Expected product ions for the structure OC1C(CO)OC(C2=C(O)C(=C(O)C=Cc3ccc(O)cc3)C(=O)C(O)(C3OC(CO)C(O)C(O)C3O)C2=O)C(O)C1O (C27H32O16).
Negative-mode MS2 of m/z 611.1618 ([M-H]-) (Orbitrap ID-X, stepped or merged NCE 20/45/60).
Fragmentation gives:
**strong (above 30% of base peak)** 119.0495, 145.0287, 207.0500, 286.0470, 287.0550, 313.0706, 611.1613
**medium (5-30%)** 136.9873
